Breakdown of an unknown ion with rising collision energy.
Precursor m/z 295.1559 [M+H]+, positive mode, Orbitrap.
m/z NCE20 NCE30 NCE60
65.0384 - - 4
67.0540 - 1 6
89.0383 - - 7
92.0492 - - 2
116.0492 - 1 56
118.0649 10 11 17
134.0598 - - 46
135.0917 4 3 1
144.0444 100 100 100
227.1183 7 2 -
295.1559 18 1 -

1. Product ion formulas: 144.0444 C9H6NO+; 118.0649 C8H8N+; 116.0492 C8H6N+
2. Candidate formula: C17H18N4O
3. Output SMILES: O=C(NC1CC(Cn2cccn2)C1)c1cc2ccccn2c1
